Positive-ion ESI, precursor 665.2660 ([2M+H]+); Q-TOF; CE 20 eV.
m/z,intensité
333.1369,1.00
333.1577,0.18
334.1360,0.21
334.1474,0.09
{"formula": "C16H17FN4O3"}
